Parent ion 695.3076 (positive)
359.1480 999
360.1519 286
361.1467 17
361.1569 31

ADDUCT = [2M+Na]+
NEUTRAL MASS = 336.1586
FORMULA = C19H20N4O2
INSTRUMENT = Bruker timsTOF Pro 2
COLLISION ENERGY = 20 eV
CCS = 257.3
